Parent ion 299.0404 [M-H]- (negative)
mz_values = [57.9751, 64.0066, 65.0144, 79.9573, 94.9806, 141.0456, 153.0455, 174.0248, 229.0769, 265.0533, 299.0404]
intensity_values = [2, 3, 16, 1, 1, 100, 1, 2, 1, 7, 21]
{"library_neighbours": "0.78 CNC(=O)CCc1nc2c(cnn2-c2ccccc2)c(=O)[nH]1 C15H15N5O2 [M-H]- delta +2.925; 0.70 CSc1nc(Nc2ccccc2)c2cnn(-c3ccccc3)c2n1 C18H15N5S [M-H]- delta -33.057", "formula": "C16H13ClN2S", "name": "1-(4-chlorobenzyl)-1H-indole-3-carbothioamide", "smiles": "NC(=S)c1cn(Cc2ccc(Cl)cc2)c2ccccc12", "instrument": "Orbitrap ID-X, MSn scans merged into one pseudo-MS2", "collision_energy": "stepped or merged NCE 20/30/40/45/60"}
